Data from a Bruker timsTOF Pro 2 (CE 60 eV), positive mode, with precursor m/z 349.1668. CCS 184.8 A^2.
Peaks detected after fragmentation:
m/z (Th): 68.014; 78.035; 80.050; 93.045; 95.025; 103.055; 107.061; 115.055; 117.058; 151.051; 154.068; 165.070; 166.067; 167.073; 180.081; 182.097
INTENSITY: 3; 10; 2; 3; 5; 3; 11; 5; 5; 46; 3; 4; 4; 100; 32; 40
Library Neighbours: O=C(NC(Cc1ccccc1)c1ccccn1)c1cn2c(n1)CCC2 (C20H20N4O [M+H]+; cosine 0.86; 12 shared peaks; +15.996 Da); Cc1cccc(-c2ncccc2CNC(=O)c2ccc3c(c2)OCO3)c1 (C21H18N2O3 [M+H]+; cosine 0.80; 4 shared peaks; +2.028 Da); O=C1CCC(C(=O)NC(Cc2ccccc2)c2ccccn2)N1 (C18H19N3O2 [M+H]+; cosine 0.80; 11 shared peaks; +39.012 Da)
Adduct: [M+H]+
Formula: C20H20N4O2
Rdbe: 13
Smiles: O=C(NC(Cc1ccccc1)c1ccccn1)c1cc2n(n1)CCCO2
